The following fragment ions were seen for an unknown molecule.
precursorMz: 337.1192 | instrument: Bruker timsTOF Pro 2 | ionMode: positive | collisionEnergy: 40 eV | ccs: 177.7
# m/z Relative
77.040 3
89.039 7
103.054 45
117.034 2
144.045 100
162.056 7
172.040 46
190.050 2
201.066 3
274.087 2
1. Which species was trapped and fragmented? [M+H]+
2. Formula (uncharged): C19H16N2O4
3. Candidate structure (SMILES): c12ccccc1c(=O)[nH]c(C(=O)NCC(C(=O)O)c1ccccc1)c2
